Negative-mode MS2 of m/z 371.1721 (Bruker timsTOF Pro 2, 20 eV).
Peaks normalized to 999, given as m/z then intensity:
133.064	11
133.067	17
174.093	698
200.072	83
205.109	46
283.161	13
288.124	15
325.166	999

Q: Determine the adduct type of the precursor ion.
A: [M+HCOO]-
Q: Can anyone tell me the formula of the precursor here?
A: C19H23N4O4-
Q: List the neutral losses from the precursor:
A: CH2O2 (formic acid from the adduct) to 325.166
Q: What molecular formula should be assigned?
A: C18H22N4O2
Q: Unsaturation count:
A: 10
Q: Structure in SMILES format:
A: Cc1cc(CNC(=O)NC(C)c2oc3ccccc3c2C)n(C)n1
